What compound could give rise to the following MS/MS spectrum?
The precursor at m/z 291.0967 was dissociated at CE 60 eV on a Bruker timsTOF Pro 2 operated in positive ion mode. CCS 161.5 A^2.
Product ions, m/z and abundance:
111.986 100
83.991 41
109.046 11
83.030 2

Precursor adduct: [M+H]+
Elemental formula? C15H15FN2OS
Enter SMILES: O=C(c1cscn1)N1CCC(Cc2ccc(F)cc2)C1
